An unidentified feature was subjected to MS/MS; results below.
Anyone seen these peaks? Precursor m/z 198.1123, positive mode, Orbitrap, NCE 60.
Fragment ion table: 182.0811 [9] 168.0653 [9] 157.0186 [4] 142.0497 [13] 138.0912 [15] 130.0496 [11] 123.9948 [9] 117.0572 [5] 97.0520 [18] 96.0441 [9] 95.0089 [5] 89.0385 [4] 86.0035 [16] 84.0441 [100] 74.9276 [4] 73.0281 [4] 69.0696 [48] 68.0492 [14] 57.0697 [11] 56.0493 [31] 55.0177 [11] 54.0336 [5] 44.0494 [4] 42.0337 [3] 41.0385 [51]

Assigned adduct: [M+H]+. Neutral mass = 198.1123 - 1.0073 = 197.1050 Da.
Searched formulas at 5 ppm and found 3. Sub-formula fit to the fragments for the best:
C8H17F2NS +0.2 ppm, 47%
C10H15NO3 -0.9 ppm, 89%
C5H16ClN5O +3.5 ppm, 4%
The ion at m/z 84.0441 discriminates the candidates: C10H15NO3 gives C4H6NO+, while C8H17F2NS offers no subformula.
With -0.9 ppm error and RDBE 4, C10H15NO3 fits the fragments better than the alternatives.
Explaining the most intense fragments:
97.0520 C5H7NO+, loss of C5H9O2
84.0441 C4H6NO+, loss of C6H10O2
69.0696 C5H9+, loss of C5H7NO3
56.0493 C3H6N+, loss of C7H10O3
41.0385 C3H5+, loss of C7H11NO3
The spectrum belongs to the C10H15NO3 compound O=C(O)C1CC(=O)N(C2CCCC2)C1.
